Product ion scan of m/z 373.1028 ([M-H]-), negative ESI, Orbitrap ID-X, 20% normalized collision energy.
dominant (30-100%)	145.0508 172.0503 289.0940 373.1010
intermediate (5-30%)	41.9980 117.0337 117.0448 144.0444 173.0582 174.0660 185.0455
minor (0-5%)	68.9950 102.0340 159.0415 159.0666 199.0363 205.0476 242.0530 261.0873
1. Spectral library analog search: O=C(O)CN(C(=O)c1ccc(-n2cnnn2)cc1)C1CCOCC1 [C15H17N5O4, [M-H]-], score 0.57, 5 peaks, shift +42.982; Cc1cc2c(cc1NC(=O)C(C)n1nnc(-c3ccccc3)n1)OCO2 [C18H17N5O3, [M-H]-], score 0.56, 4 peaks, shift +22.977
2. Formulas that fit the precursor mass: C17H13F3N6O (-0.6 ppm), C20H23O3PS (-1.3 ppm), C12H19FN8OS2 (-1.7 ppm); 71 CHNOPSFCl formulas within 5 ppm
3. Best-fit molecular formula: C17H13F3N6O
4. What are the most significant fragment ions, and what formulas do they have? 41.9980 CNO-
5. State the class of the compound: Organoheterocyclic compounds > Azoles > Tetrazoles
6. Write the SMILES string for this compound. O=C(Cn1nnc(-c2ccccc2)n1)NN=Cc1ccccc1C(F)(F)F
7. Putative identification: 2-(5-phenyl-2H-tetraazol-2-yl)-N'-[2-(trifluoromethyl)benzylidene]acetohydrazide
